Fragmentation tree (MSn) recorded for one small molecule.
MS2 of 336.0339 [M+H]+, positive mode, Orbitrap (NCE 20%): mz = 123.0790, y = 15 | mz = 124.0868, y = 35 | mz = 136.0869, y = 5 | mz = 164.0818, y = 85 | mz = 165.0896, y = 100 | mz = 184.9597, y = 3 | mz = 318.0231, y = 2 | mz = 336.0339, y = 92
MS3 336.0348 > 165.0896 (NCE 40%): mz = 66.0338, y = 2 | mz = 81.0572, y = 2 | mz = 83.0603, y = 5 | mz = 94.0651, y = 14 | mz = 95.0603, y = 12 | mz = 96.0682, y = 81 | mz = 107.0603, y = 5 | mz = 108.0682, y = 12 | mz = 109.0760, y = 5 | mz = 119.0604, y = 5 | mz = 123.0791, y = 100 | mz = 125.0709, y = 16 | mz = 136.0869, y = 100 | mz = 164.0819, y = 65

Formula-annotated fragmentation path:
C14H15BrN3O2+ -(C6H4BrO)-> C8H11N3O+
Question: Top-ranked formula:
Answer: C14H14BrN3O2
Question: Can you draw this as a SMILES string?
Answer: c1cc(OCC(=O)Nc2nc(C)cc(C)n2)ccc1Br
